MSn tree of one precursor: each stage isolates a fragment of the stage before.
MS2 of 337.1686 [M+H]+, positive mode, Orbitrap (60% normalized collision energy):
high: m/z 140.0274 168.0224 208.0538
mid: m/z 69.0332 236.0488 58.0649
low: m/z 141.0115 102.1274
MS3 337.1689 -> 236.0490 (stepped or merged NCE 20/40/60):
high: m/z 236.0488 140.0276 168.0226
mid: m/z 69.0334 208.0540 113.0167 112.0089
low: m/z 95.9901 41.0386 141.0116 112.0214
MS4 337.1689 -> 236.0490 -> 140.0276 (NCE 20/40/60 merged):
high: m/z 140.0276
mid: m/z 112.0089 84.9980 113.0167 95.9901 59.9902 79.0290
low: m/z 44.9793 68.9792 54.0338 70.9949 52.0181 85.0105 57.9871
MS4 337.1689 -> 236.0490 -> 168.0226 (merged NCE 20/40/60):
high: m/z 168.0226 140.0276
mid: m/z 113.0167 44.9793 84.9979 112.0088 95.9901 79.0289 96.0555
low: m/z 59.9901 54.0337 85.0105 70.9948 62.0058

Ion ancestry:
C16H25N4O2S+ -(C6H15N)-> C10H10N3O2S+ -(C5H4O2)-> C5H6N3S+
C16H25N4O2S+ -(C6H15N)-> C10H10N3O2S+ -(C4H4O)-> C6H6N3OS+
{"formula": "C16H24N4O2S", "smiles": "CC(C)N(C(=O)CSc1ccc(NC(=O)C2CC2)nn1)C(C)C"}
